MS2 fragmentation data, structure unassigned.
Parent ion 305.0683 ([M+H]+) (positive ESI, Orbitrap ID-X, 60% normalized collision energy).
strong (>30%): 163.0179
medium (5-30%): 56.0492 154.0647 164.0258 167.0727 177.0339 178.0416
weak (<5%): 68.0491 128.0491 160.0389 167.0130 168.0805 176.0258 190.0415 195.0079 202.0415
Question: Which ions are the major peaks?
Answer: 164.0258 C9H7ClN+; 128.0491 C9H6N+; 56.0492 C3H6N+
Question: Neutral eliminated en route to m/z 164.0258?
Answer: C6H7NO3
Question: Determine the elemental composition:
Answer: C15H13ClN2O3
Question: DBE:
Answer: 10
Question: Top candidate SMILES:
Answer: c1cc(Cl)cc2nccc(C(=O)N(CC(=O)O)C3CC3)c12
